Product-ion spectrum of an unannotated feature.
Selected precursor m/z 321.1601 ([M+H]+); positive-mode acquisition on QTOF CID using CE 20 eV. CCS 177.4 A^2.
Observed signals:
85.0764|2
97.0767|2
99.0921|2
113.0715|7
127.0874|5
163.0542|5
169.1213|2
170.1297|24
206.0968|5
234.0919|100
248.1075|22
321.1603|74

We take [M+H]+, so the intact neutral weighs 321.1601 - 1.0073 = 320.1528 Da.
Mass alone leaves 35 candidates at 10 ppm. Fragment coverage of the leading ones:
C12H22ClFN6O +0.2 ppm, 94%
C10H18F2N8O2 +2.3 ppm, 100%
C12H24N4O4S +3.1 ppm, 100%
C13H17FN8O +5.9 ppm, 97%
C12H24N4O4S and C10H18F2N8O2 tie on the fragments. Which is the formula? C12H24N4O4S (+3.1 ppm, RDBE 3).
Fragment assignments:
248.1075 C9H18N3O3S+, loss of C3H7NO
234.0919 C8H16N3O3S+, loss of morpholine (C4H9NO)
170.1297 C8H16N3O+, loss of C4H9NO3S
127.0874 C6H11N2O+, loss of C6H14N2O3S
113.0715 C5H9N2O+, loss of C7H16N2O3S
Fragment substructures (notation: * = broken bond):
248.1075 *CN1CCN(S(=O)(=O)N2CCOCC2)CC1
170.1297 *N1CCN(CC(=O)NCC)CC1
Everything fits CCNC(=O)CN1CCN(S(=O)(=O)N2CCOCC2)CC1, a C12H24N4O4S molecule.
